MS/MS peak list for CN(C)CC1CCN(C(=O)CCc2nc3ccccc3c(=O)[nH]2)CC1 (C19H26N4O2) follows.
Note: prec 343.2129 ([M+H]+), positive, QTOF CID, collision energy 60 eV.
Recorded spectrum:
idx  mz  rel. int.
1  98.0972  30
2  120.0451  9
3  130.0660  12
4  132.0451  14
5  155.0616  10
6  173.0716  100
7  201.0662  12
CCS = 178.1
